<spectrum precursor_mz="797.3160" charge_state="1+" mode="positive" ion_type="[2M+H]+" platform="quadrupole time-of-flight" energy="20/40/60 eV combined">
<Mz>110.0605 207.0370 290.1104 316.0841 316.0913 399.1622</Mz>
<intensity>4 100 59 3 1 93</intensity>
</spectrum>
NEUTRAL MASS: 398.1554
FORMULA: C21H20F2N4O2
PRECURSOR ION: C42H41F4N8O4+
FRAGMENTS: 399.1622 C21H21F2N4O2+; 290.1104 C15H14F2N3O+; 110.0605 C6H8NO+
RDBE: 13
SMILES: n1[nH]cc(C(=O)N2CCC(Oc3ccc(C)cn3)CC2)c1-c1c(F)cccc1F
